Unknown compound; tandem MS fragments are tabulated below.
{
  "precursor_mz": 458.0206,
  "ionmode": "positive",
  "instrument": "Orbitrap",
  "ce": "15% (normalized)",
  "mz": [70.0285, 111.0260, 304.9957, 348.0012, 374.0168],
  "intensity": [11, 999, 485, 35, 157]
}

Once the [M+H]+ adduct is accounted for, M = 458.0206 - 1.0073 = 457.0133 Da.
The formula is C17H20BrN3O3S2 (+0.8 ppm, RDBE 9).
The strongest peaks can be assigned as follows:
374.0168 C13H17BrN3O3S+, loss of C4H4S
348.0012 C11H15BrN3O3S+, loss of C6H6S
304.9957 C10H14BrN2O2S+, loss of C7H7NOS
111.0260 C6H7S+, loss of C11H14BrN3O3S
Which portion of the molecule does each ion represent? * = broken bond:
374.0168 *C(C)NC(=O)N1CCN(S(=O)(=O)c2cccc(Br)c2)CC1
348.0012 *NC(=O)N1CCN(S(=O)(=O)c2cccc(Br)c2)CC1
304.9957 *N1CCN(S(=O)(=O)c2cccc(Br)c2)CC1
111.0260 *C(C)c1cccs1
The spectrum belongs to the C17H20BrN3O3S2 compound CC(NC(=O)N1CCN(S(=O)(=O)c2cccc(Br)c2)CC1)c1cccs1.
